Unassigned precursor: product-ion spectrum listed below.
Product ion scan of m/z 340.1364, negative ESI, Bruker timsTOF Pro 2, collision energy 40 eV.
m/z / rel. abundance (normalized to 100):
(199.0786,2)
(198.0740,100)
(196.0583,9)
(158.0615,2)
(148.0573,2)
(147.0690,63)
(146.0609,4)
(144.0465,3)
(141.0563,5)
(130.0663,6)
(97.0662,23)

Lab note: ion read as [M-H]-, so M = 340.1364 + 1.0073 = 341.1437 Da.
Elemental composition C17H21F2NO4 (-0.6 ppm, RDBE 7), picked from 50 formulas within 10 ppm.
Given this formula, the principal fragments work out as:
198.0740 C10H10F2NO-, loss of C7H10O3
196.0583 C10H8F2NO-, loss of C7H12O3
147.0690 C9H9NO-, loss of C8H11F2O3
146.0609 C9H8NO-, loss of C8H12F2O3
141.0563 C7H9O3-, loss of C10H11F2NO
130.0663 C9H8N-, loss of C8H12F2O4
97.0662 C6H9O-, loss of C11H11F2NO3
Fragments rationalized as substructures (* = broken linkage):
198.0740 *N1CCCc2cc(OC(F)F)ccc21
196.0583 *N1CCCc2cc(OC(F)F)ccc21
147.0690 *Oc1ccc2c(c1)CCCN2*
146.0609 *Oc1ccc2c(c1)CCCN2*
Solution: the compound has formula C17H21F2NO4 and SMILES CC(C)(CC(=O)O)CC(=O)N1CCCc2cc(OC(F)F)ccc21.
